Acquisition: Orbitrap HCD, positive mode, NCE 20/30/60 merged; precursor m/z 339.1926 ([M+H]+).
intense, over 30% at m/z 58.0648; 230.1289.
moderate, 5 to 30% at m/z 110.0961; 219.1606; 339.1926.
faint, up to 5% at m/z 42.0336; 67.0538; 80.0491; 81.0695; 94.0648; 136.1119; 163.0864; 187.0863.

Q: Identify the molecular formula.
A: C18H22N6O
Q: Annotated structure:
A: N#Cc1ccnc(OCC2CCCN(Cc3nnc4n3CCC4)C2)c1
